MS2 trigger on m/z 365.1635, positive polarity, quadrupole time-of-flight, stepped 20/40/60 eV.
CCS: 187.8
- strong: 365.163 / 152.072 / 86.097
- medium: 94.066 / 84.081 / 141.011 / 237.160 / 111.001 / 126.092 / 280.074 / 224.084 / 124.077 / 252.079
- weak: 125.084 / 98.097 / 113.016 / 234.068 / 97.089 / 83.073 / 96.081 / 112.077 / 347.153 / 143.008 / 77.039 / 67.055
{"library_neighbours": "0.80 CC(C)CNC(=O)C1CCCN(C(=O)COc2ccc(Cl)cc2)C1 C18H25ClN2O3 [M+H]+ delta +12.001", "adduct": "[M+H]+", "neutral_mass": "364.1554", "formula": "C19H25ClN2O3", "precursor_ion": "C19H26ClN2O3+", "smiles": "O=C(COc1ccc(Cl)cc1)N1CCC(C(=O)N2CCCCC2)CC1"}
